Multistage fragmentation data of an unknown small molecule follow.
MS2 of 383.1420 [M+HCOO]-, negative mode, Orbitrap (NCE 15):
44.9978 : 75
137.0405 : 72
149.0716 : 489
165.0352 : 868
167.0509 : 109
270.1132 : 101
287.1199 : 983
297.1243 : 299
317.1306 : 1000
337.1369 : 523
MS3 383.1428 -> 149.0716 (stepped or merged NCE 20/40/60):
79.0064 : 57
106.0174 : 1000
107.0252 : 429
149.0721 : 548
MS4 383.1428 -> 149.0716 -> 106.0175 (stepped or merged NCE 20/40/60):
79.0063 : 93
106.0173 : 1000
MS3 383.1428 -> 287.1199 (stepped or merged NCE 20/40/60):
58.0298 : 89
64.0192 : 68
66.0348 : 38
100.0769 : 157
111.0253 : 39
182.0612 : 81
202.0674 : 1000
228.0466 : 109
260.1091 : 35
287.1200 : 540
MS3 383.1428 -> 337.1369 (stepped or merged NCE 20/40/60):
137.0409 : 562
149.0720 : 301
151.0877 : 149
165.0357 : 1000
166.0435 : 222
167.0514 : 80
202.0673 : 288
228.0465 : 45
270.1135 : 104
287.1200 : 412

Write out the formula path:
C18H21F2N2O5- -(C10H12F2O4)-> C8H9N2O- -(C3H7)-> C5H2N2O-
C18H21F2N2O5- -(C2H5FO3)-> C16H16FN2O2-
C18H21F2N2O5- -(CH2O2)-> C17H19F2N2O3-
formula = C17H20F2N2O3
smiles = CC(C)N1C(=O)CCC1C(=O)NC1(c2c(F)cccc2F)COC1
